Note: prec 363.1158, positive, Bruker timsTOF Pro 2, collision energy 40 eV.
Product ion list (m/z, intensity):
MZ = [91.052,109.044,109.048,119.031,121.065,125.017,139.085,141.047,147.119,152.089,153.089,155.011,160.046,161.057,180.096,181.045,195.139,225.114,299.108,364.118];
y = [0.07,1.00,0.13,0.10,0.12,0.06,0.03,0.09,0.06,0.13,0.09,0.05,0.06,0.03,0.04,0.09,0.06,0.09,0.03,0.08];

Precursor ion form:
[M+Na]+
What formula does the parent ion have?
C16H21FN2NaO3S+
Substructure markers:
109.044 = fluorobenzyl
Which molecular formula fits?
C16H21FN2O3S
IHD?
7
Structural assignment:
CCCCN(Cc1ccccc1F)S(=O)(=O)Cc1cc(C)on1
Structure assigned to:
N-butyl-N-[(2-fluorophenyl)methyl]-1-(5-methyl-1,2-oxazol-3-yl)methanesulfonamide
